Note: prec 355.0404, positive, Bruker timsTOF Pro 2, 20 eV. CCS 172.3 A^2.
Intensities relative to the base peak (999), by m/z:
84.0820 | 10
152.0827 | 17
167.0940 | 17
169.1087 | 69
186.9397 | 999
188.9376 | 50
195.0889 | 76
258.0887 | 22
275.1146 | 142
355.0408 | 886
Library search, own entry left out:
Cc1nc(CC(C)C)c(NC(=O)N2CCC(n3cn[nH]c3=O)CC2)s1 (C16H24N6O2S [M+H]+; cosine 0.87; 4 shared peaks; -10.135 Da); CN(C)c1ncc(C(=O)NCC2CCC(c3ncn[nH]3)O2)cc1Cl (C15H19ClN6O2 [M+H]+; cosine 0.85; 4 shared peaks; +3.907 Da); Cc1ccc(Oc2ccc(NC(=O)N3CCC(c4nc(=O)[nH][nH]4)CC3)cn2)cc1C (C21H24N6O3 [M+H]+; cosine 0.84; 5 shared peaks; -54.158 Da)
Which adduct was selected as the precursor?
[M+H]+
Enter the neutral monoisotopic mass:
354.0328
Molecular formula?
C13H15BrN4O3
Formula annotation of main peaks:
275.1146 C13H15N4O3+; 195.0889 C8H11N4O2+; 186.9397 C6H4BrO2+; 169.1087 C7H13N4O+
Predicted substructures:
amide, piperidine, furan, aryl bromide
Best-matching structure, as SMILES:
Cc1oc(Br)cc1C(=O)N1CCCCC1c1nc(=O)[nH][nH]1
